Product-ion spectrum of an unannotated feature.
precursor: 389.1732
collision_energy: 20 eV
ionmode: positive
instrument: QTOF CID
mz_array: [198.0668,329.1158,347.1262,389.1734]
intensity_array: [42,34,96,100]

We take [M+H]+, so the intact neutral weighs 389.1732 - 1.0073 = 388.1659 Da.
Elemental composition C21H20N6O2 (+3.0 ppm, RDBE 15), picked from 111 formulas within 10 ppm.
Taking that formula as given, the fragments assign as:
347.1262 C18H15N6O2+, loss of propene (C3H6)
329.1158 C18H13N6O+, loss of C3H8O
198.0668 C11H8N3O+, loss of C10H13N3O
Output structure CC(C)n1nc(-c2ccco2)cc1NC(=O)c1cccc(Nc2ncccn2)c1, formula C21H20N6O2.
Other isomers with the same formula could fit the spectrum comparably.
